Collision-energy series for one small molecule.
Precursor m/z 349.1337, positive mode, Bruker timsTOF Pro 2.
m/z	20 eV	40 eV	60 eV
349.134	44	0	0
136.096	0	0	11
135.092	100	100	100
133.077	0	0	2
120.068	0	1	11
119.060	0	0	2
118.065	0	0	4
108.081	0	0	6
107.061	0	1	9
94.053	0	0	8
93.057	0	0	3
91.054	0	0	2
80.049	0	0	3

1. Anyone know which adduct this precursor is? [M+H]+
2. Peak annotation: 135.092 C8H11N2+, 120.068 C7H8N2+
3. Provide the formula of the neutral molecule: C16H20N4O3S
4. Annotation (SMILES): CN(Cc1cn2c(n1)CCCC2)S(=O)(=O)c1cccc(C(N)=O)c1
